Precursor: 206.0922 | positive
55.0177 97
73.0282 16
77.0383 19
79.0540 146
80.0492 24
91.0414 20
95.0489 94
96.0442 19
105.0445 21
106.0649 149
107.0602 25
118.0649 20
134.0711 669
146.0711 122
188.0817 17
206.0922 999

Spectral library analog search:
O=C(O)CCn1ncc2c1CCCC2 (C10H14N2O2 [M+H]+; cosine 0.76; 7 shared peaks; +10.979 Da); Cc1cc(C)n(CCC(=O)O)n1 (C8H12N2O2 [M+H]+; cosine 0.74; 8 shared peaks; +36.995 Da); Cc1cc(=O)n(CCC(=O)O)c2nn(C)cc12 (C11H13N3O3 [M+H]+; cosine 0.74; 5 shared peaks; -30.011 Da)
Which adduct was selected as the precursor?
[M+H]+
If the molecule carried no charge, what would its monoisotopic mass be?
205.0851
Possible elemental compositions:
C10H11N3O2 (-1.0 ppm), C5H12ClN7 (+3.2 ppm)
Elemental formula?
C10H11N3O2
Q: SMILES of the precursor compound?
Cc1cnc2nn(CCC(=O)O)cc2c1
Chemical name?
3-(5-methyl-2H-pyrazolo[3,4-b]pyridin-2-yl)propanoic acid
Instrument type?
Orbitrap ID-X
Which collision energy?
merged NCE 20/45/60
